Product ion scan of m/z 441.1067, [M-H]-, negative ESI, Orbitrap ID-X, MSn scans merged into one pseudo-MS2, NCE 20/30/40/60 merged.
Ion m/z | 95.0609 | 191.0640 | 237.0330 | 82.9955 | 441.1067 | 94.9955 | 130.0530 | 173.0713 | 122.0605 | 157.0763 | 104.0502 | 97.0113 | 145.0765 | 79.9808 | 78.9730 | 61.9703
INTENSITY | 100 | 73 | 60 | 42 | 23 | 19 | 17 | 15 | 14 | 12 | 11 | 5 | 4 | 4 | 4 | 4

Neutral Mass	442.1133
Formula	C21H22N4O3S2
Fragments	237.0330 C10H9N2O3S-; 191.0640 C10H11N2S-; 104.0502 C7H6N-; 97.0113 C5H5S-; 95.0609 C5H7N2-; 94.9955 C5H3S-; 82.9955 C4H3S-; 79.9808 H2NO2S-
Rdbe	13
Groups	sulfonamide, benzene ring, thiophene, pyrazole
Smiles	Cc1cc(C)n(C(CNS(=O)(=O)c2ccc(-c3coc(C)n3)cc2)c2cccs2)n1
